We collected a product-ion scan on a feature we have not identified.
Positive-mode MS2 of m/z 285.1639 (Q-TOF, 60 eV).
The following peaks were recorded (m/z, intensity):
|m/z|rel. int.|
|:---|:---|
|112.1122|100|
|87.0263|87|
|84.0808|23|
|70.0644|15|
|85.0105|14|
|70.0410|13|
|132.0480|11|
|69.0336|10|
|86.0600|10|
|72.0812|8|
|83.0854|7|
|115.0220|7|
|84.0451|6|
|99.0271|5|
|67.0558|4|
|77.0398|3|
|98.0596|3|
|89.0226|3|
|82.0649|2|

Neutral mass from [M+H]+: 285.1639 - 1.0073 = 284.1566 Da.
18 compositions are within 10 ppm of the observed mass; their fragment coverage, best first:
C14H24N2O2S +2.7 ppm, 99%
C7H21FN8OS +8.2 ppm, 99%
C11H25FN2O3S -1.3 ppm, 88%
C7H24N8S2 +0.3 ppm, 79%
C9H25ClN6S +5.7 ppm, 79%
Candidate C14H24N2O2S preferred (+2.7 ppm, RDBE 4); candidates such as C7H21FN8OS achieve the same coverage only with more heteroatom kinds.
With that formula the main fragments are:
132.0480 C5H10NOS+, loss of C9H15NO
112.1122 C7H14N+, loss of C7H11NO2S
87.0263 C4H7S+, loss of C10H18N2O2
85.0105 C4H5S+, loss of C10H20N2O2
84.0808 C5H10N+, loss of C9H15NO2S
70.0644 C4H8N+, loss of C10H17NO2S
70.0410 C4H6O+, loss of C10H19N2OS
Answer: N-cyclobutyl-2-{[(cyclobutylcarbamoyl)methyl]sulfanyl}-2-methylpropanamide; C14H24N2O2S; C1CCC1NC(=O)CSC(C)(C)C(=O)NC1CCC1
